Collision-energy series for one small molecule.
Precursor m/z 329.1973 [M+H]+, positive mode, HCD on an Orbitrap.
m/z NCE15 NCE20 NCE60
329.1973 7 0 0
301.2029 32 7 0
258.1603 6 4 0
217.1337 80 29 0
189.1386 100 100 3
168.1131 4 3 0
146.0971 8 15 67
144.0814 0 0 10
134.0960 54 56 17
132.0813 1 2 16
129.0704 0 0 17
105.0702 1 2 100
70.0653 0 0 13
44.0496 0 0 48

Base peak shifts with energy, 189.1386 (C12H17N2+) first, then 105.0702 (C8H9+) at the top of the ramp.
FRAGMENTS: 301.2029 C17H25N4O+; 217.1337 C13H17N2O+; 189.1386 C12H17N2+; 146.0971 C10H12N+; 134.0960 C9H12N+; 132.0813 C9H10N+; 129.0704 C10H9+; 105.0702 C8H9+
FORMULA: C18H24N4O2
SMILES: C(c1nc(C(C)C)no1)N1CCCNC(=O)C1Cc1ccccc1
